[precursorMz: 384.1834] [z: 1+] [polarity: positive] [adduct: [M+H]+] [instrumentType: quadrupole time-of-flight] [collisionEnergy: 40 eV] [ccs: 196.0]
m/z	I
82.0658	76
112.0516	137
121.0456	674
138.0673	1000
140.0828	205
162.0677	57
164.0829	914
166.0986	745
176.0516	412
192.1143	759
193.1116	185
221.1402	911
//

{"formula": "C20H22FN5O2", "smiles": "CCOc1ccnc(N2CCN(Cc3ncc(-c4ccccc4F)o3)CC2)n1"}
